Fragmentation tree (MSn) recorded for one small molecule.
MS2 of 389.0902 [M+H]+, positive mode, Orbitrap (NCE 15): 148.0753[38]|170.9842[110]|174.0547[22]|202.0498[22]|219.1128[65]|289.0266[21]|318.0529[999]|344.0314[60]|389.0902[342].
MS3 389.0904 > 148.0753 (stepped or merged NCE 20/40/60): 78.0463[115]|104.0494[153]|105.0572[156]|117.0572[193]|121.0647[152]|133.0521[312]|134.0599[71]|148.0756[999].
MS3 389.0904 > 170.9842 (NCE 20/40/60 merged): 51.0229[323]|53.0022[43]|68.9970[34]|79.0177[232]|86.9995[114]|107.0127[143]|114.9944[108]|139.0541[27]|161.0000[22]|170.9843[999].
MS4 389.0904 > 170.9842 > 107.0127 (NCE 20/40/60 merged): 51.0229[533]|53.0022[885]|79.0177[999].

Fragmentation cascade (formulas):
C19H18ClN2O5+ -(C10H8ClNO4)-> C9H10NO+
Question: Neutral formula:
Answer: C19H17ClN2O5
Question: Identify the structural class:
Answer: Benzenediols
Question: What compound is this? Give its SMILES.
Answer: O=C(NCC)c1noc(-c2cc(Cl)c(O)cc2O)c1-c1ccc(OC)cc1
